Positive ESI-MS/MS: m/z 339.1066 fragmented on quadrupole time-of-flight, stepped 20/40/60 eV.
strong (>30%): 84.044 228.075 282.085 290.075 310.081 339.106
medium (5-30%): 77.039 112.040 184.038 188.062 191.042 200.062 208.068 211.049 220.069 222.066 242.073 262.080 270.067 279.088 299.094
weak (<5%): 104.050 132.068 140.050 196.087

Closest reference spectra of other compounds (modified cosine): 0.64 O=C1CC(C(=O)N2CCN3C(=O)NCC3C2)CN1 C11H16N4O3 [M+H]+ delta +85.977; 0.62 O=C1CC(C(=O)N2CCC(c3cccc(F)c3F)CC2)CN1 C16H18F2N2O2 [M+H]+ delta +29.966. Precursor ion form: [M+H]+. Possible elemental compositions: C15H13F3N4O2 (+0.8 ppm), C15H22ClF2O2P (-6.1 ppm), C7H18ClF3N8S (-6.7 ppm), C8H18F4N6S2 (+6.7 ppm); 87 CHNOPSFCl formulas within 10 ppm. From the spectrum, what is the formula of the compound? C15H13F3N4O2. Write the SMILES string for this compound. O=C1CC(C(=O)Nc2cnn(-c3ccccc3)c2C(F)(F)F)CN1.
